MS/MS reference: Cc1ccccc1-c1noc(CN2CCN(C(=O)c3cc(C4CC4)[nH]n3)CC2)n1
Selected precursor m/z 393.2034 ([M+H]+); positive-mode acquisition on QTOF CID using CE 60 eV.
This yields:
peak_mz	rel_int [%]
77.039	18.7
98.084	5.4
99.092	6.9
134.072	14.7
135.056	100.0
178.098	11.3
204.114	5.9
